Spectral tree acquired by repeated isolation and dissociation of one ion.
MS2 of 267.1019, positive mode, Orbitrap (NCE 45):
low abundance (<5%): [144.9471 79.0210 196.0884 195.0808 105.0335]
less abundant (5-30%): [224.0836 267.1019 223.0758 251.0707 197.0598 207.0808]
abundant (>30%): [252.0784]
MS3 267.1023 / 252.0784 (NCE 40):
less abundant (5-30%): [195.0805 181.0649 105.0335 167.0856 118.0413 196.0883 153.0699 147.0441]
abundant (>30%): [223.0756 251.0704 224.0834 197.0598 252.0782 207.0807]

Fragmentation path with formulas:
C17H15O3+, minus CH3 gives C16H12O3+
Question: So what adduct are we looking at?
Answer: [M]+
Question: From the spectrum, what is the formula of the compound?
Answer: C17H15O3+
Question: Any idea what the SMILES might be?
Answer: c1ccccc1-c1ccc2c(OC)c(C)c(O)cc2[o+]1
Question: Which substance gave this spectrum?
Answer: Dracorhodin
